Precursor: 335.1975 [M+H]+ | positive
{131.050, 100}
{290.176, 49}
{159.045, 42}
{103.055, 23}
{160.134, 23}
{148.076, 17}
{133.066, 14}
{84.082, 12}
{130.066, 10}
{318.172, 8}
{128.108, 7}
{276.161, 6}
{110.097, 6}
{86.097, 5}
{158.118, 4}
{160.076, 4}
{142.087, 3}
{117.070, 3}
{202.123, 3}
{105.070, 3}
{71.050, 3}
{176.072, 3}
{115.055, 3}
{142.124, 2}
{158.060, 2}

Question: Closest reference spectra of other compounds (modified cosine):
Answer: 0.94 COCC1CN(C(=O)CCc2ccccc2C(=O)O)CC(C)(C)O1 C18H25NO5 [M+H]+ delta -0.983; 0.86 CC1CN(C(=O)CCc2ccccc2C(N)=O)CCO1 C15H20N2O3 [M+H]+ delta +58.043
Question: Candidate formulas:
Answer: C19H22N6 (-1.1 ppm), C18H26N2O4 (+2.9 ppm), C16H23FN6O (-4.5 ppm), C18H29ClF2O (+8.2 ppm); 28 CHNOPSFCl formulas within 10 ppm
Question: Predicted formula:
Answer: C18H26N2O4
Question: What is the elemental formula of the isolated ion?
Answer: C18H27N2O4+
Question: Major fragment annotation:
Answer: 290.176 C17H24NO3+; 160.134 C8H18NO2+; 159.045 C10H7O2+; 131.050 C9H7O+; 103.055 C8H7+
Question: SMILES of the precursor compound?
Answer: COCC1CN(C(=O)CCc2ccccc2C(N)=O)CC(C)(C)O1
Question: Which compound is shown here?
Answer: 2-{3-[6-(methoxymethyl)-2,2-dimethylmorpholin-4-yl]-3-oxopropyl}benzamide
Question: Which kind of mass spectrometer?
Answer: Bruker timsTOF Pro 2
Question: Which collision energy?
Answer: 40 eV
Question: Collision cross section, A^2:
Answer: 180.9
